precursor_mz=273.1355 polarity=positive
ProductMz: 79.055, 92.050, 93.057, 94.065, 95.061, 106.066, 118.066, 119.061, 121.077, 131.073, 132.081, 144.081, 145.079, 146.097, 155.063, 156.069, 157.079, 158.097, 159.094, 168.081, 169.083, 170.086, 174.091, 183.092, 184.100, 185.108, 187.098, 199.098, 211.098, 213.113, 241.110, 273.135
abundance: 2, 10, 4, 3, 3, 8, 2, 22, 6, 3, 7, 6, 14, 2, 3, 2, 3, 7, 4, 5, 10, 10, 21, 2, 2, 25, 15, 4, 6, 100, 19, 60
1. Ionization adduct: [M+H]+
2. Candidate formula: C14H16N4O2
3. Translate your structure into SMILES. COC(=O)C1CCc2nnc(-c3cccc(C)n3)n2C1
4. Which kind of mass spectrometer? Bruker timsTOF Pro 2
5. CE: 40 eV
